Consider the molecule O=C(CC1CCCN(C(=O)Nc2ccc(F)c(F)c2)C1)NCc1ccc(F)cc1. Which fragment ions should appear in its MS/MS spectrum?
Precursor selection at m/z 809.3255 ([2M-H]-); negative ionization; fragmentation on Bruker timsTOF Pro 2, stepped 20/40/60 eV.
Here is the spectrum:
over 30%: 249.1406 [C14H18FN2O-],404.1596 [C21H21F3N3O2-] | 5 to 30%: 249.1437,250.1418
Collision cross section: 270.3
